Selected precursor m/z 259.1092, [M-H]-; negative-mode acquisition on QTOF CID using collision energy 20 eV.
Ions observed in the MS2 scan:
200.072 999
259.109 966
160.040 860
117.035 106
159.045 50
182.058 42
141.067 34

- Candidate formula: C14H16N2O3
- Best-matching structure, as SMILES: CC(C)(CC(N)=O)NC(=O)c1coc2ccccc12
- Assigned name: 3-[(1-benzofuran-3-yl)formamido]-3-methylbutanamide
